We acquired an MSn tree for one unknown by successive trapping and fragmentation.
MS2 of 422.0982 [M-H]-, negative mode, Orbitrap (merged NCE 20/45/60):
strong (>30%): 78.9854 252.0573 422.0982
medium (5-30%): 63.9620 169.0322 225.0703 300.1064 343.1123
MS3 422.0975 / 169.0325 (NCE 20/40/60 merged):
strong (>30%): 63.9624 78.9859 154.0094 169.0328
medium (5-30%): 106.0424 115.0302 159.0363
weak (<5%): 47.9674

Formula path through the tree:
C22H17FN3O3S-, minus C14H8FN3O gives C8H9O2S-
{"formula": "C22H18FN3O3S", "smiles": "N(C(=O)c1cc(S(C)(=O)=O)ccc1C)c1ccc(-c2nc3c(F)cccc3[nH]2)cc1"}
